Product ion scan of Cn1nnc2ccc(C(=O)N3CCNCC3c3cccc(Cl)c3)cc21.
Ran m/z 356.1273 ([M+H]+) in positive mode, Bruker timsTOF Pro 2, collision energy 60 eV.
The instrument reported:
MZ = [104.050,78.035,77.039,132.045,160.051,117.021,160.064,102.035,105.034]
i = [100,49,45,38,31,22,6,3,2]
